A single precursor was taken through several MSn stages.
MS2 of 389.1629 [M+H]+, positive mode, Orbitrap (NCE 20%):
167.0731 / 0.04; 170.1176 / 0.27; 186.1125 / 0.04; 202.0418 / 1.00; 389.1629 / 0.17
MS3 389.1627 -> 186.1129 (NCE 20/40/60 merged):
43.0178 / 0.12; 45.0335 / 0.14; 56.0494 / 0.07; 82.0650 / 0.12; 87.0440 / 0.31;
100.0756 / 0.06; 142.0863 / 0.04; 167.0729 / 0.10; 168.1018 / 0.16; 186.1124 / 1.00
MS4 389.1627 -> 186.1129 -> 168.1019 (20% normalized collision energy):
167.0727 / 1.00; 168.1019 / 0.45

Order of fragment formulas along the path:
C21H26ClN2O3+ -(C12H10ClN)-> C9H16NO3+ -(H2O)-> C9H14NO2+
- Molecular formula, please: C21H25ClN2O3
- Resolved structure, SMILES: C(=O)(O)CCCN1CCC(OC(c2ccc(Cl)cc2)c2ccccn2)CC1
- Any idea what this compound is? Bepotastine
